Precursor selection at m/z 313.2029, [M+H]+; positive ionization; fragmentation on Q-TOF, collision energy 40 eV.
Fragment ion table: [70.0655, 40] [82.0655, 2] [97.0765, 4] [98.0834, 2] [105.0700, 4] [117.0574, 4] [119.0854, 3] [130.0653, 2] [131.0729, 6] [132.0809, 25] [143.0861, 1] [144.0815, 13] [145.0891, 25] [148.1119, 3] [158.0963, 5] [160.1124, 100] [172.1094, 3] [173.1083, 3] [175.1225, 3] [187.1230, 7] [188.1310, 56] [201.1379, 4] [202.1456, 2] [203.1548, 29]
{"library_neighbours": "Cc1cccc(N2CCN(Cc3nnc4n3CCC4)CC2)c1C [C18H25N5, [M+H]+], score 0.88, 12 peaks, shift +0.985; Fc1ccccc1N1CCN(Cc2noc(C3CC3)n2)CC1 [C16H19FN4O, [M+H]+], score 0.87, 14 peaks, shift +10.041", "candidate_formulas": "C18H24N4O (+2.0 ppm), C12H26F2N4O3 (-5.4 ppm), C13H24F4N4 (+6.1 ppm); 20 CHNOPSFCl formulas within 10 ppm", "formula": "C18H24N4O", "fragments": "188.1310 C12H16N2+; 160.1124 C11H14N+; 70.0655 C4H8N+", "smiles": "Cc1cccc(N2CCN(Cc3noc(C4CC4)n3)CC2)c1C", "name": "1-[(5-cyclopropyl-1,2,4-oxadiazol-3-yl)methyl]-4-(2,3-dimethylphenyl)piperazine"}
